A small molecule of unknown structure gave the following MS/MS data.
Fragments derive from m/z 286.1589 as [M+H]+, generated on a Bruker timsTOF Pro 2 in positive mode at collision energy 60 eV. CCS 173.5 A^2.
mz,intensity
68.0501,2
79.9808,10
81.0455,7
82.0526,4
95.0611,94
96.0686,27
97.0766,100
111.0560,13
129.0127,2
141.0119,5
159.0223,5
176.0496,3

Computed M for [M+H]+: 286.1589 - 1.0073 = 285.1516
17 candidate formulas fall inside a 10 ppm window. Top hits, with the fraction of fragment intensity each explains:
C11H17F2N7 +1.0 ppm, 89%
C13H23N3O2S +1.8 ppm, 99%
C13H20FN3O3 +9.7 ppm, 91%
Alternative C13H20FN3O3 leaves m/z 79.9808 unexplained; C13H23N3O2S annotates it as H2NO2S+.
Result: C13H23N3O2S explains the most MS/MS signal at +1.8 ppm, RDBE 4.
Fragment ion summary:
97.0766 C5H9N2+, loss of C8H15NO2S
96.0686 C5H8N2+, loss of C8H16NO2S
95.0611 C5H7N2+, loss of C8H17NO2S
81.0455 C4H5N2+, loss of C9H19NO2S
79.9808 H2NO2S+, loss of C13H22N2
Cleaved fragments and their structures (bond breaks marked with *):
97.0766 *c1c(C)n[nH]c1C
96.0686 *c1c(C)n[nH]c1C
95.0611 *c1c(C)n[nH]c1C
79.9808 *NS(*)(=O)=O
The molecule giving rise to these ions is CCC1CCCC(NS(=O)(=O)c2c(C)n[nH]c2C)C1 (C13H23N3O2S).
